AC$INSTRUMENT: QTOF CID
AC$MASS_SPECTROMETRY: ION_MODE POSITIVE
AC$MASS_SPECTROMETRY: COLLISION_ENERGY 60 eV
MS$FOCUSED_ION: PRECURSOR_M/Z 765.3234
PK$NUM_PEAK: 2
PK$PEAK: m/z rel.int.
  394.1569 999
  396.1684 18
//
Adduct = [2M+Na]+
Formula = C20H25N3O2S
